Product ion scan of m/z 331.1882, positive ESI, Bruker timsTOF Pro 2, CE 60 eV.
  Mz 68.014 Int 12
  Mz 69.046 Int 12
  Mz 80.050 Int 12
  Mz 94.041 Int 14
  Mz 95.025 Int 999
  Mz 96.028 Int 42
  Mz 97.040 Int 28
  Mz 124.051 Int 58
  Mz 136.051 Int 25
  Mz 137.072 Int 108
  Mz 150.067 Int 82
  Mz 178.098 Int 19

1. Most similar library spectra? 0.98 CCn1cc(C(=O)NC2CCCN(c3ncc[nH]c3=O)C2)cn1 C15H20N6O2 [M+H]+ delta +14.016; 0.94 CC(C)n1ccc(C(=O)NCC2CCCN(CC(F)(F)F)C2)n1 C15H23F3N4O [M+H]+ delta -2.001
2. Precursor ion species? [M+H]+
3. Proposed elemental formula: C16H22N6O2
4. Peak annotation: 150.067 C7H8N3O+, 137.072 C7H9N2O+, 95.025 C4H3N2O+
5. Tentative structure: CCCn1cc(C(=O)NC2CCCN(c3ncc[nH]c3=O)C2)cn1
